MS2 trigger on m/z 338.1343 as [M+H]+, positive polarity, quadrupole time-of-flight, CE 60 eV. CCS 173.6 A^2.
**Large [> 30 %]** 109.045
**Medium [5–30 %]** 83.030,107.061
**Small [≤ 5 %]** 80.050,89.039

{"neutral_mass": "337.1260", "precursor_ion": "C16H21FN3O2S+", "fragments": "109.045 C7H6F+", "diagnostic_ions": "109.045 = fluorobenzyl", "formula": "C16H20FN3O2S", "rdbe": "8", "groups": "tertiary amine, benzene ring, pyrazole, aryl fluoride", "smiles": "c1ccc(CN2CCCS(=O)(=O)CC2c2cnn(C)c2)c(F)c1", "name": "4-[(2-fluorophenyl)methyl]-3-(1-methyl-1H-pyrazol-4-yl)-1lambda6,4-thiazepane-1,1-dione"}
